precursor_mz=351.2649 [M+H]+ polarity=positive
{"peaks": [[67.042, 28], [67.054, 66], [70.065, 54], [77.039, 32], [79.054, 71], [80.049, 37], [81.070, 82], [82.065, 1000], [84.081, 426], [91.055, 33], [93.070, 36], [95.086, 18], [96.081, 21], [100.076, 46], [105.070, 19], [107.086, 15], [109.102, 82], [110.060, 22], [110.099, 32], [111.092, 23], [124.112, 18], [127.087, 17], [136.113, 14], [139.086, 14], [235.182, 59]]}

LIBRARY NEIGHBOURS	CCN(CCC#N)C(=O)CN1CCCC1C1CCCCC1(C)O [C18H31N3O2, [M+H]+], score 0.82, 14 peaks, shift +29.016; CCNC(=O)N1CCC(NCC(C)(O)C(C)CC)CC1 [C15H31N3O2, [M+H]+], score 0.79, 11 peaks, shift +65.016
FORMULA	C20H34N2O3
PRECURSOR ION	C20H35N2O3+
FRAGMENTS	109.102 C8H13+, 84.081 C5H10N+, 82.065 C5H8N+, 81.070 C6H9+, 79.054 C6H7+
DIAGNOSTIC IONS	70.065 = pyrrolinium (proline/pyrrolidine immonium)
SMILES	CC1(O)CCOCC1C1CCCN1CC(=O)NCCC1=CCCCC1
NAME	N-[2-(cyclohex-1-en-1-yl)ethyl]-2-[2-(4-hydroxy-4-methyloxan-3-yl)pyrrolidin-1-yl]acetamide
INSTRUMENT	Bruker timsTOF Pro 2
COLLISION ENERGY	60 eV
CCS	190.2
